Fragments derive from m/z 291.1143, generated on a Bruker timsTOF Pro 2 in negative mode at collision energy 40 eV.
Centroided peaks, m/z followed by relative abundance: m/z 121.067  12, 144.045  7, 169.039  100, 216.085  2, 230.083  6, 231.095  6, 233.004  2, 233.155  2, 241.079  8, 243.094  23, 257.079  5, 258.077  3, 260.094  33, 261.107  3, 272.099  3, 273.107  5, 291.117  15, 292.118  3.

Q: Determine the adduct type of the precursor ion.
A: [M-H]-
Q: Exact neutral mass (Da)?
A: 292.1212
Q: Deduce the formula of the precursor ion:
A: C18H15N2O2-
Q: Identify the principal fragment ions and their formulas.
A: 243.094 C17H11N2-; 241.079 C17H9N2-; 231.095 C16H11N2-; 144.045 C9H6NO-; 121.067 C8H9O-
Q: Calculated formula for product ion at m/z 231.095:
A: C16H11N2-
Q: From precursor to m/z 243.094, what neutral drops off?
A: CH4O2
Q: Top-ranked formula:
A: C18H16N2O2
Q: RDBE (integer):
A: 12
Q: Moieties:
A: amide, methoxy, benzene ring, pyridine
Q: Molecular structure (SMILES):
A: c1c(COC)cccc1C(=O)Nc1cccc2ncccc12
